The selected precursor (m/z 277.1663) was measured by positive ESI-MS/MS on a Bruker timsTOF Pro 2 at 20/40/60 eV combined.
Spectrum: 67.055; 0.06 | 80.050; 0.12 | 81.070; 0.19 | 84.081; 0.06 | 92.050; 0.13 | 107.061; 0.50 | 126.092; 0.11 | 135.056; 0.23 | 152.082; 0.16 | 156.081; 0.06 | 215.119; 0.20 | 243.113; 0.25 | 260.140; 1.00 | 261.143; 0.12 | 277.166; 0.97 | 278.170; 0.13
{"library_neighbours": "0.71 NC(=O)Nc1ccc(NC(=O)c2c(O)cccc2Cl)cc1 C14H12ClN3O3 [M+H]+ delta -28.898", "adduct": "[M+H]+", "formula": "C14H20N4O2", "fragments": "260.140 C14H18N3O2+, 243.113 C14H15N2O2+, 215.119 C13H15N2O+, 135.056 C7H7N2O+, 107.061 C6H7N2+", "name": "5-({2-[(1R,3S)-3-aminocyclopentyl]acetamido}methyl)pyridine-2-carboxamide", "smiles": "c1nc(C(N)=O)ccc1CNC(=O)CC1CCC(N)C1"}
